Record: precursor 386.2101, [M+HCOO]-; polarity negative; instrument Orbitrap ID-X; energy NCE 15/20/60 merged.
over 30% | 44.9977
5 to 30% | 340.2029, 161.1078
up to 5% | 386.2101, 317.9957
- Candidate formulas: C14H33Cl2N5 (+1.7 ppm), C13H27N9S (+2.6 ppm), C15H33FNO4P (-3.6 ppm), C12H29ClFN7O (+3.8 ppm), C20H27N3O2 (+4.6 ppm); 14 CHNOPSFCl formulas within 5 ppm
- Give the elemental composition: C20H27N3O2
- Note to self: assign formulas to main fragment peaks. 340.2029 C20H26N3O2-, 161.1078 C10H13N2-
- Predicted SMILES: O=C(Nc1ccccc1N1CCCC1)NC1C2CCOC2C12CCC2
